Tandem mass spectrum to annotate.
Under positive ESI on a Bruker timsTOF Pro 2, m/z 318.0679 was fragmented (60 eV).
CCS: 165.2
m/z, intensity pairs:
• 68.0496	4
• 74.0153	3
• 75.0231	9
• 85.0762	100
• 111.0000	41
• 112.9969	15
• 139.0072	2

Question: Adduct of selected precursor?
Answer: [M+H]+
Question: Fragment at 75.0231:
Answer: C6H3+
Question: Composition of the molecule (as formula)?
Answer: C12H16ClN3O3S
Question: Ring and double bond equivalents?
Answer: 6
Question: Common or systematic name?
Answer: 4-(4-chlorobenzenesulfonyl)-N-methylpiperazine-1-carboxamide
Question: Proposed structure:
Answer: CNC(=O)N1CCN(S(=O)(=O)c2ccc(Cl)cc2)CC1
